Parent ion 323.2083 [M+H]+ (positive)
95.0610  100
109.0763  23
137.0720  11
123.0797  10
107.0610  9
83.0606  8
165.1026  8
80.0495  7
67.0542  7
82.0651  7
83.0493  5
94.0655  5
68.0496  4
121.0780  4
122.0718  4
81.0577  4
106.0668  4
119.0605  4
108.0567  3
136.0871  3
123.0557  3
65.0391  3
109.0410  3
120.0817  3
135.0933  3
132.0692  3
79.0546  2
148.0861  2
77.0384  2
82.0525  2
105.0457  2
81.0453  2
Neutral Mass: 322.2005
Formula: C16H26N4O3
Precursor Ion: C16H27N4O3+
Rdbe: 6
Smiles: COCC(NC(=O)NC1CCCOC1c1cnn(C)c1)C1CC1
Name: 3-(1-cyclopropyl-2-methoxyethyl)-1-[(2R,3S)-2-(1-methyl-1H-pyrazol-4-yl)oxan-3-yl]urea
Instrument: Bruker timsTOF Pro 2
Collision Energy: 60 eV
Ccs: 180.3
